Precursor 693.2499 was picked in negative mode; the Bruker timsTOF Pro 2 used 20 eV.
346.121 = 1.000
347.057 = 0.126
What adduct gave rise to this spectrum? [2M-H]-
Monoisotopic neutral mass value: 347.1281
What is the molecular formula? C17H18FN3O4
